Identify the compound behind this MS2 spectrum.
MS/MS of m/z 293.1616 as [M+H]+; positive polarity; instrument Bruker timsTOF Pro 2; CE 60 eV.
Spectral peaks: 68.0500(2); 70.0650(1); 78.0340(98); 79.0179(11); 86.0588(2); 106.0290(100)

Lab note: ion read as [M+H]+, so M = 293.1616 - 1.0073 = 292.1543 Da.
10 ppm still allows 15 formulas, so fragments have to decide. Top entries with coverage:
C14H20N4O3 +2.7 ppm, 100%
C12H22F2N4S +3.4 ppm, 53%
C12H17FN8 -5.8 ppm, 100%
C8H21N8O2P +6.2 ppm, 53%
C14H20N4O3 or C12H17FN8? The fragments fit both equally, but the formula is C14H20N4O3 (+2.7 ppm, RDBE 7).
Going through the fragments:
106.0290 C6H4NO+, loss of C8H17N3O2
79.0179 C5H3O+, loss of C9H18N4O2
78.0340 C5H4N+, loss of C9H17N3O3
These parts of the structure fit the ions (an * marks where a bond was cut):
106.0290 *Cc1ccc(C#N)o1
79.0179 *Cc1ccc(*)o1
Formula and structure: C14H20N4O3; CN(CC(N)=O)CC1CN(Cc2ccc(C#N)o2)CCO1
